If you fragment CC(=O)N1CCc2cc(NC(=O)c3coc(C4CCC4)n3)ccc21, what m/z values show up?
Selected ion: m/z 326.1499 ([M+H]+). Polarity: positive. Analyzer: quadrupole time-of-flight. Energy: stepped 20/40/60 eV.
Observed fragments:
94.0659	7	C6H8N+
122.0242	6	C6H4NO2+
122.0608	7	C7H8NO+
133.0766	14	C8H9N2+
134.0843	26	C8H10N2+
150.0556	88	C8H8NO2+
157.0766	18	C10H9N2+
176.0953	8	C10H12N2O+
280.1089	8	C16H14N3O2+
284.1401	38	C16H18N3O2+
308.1401	17	C18H18N3O2+
326.1505	100	C18H20N3O3+
